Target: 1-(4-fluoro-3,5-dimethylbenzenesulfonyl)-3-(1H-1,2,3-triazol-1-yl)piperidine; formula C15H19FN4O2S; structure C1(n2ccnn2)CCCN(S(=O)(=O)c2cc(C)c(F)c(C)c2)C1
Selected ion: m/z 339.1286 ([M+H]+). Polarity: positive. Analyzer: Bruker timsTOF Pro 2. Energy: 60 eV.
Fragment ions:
(151.0675, 36), (123.0615, 999) "C8H8F+", (121.0458, 32) "C8H6F+", (103.0554, 477), (102.0471, 41), (101.0395, 33), (97.0459, 84), (77.0400, 297)
Collision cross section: 181.2
